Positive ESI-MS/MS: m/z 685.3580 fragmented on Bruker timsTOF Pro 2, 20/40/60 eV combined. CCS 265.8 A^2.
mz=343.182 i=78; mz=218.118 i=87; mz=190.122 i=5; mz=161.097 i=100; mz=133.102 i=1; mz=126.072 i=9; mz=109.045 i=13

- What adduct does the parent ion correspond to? [2M+H]+
- What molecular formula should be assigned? C20H23FN2O2
- What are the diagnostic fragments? 109.045 = fluorobenzyl
- Substructures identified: amide, benzene ring, aryl fluoride
- Give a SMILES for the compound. N(Cc1ccc(F)cc1)C(=O)CNC(=O)c1ccc(C(C)(C)C)cc1
- Name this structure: 2-[(4-tert-butylphenyl)formamido]-N-[(4-fluorophenyl)methyl]acetamide
